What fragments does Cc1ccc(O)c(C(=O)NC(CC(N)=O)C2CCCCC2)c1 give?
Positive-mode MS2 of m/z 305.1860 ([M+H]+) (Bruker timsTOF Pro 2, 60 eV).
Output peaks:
mz,intensity,formula
67.055,7,C5H7+
77.039,64,C6H5+
79.054,25,C6H7+
91.055,9,C7H7+
93.070,5,C7H9+
95.086,49,C7H11+
107.050,64,C7H7O+
112.112,30,C7H14N+
135.044,100,C8H7O2+
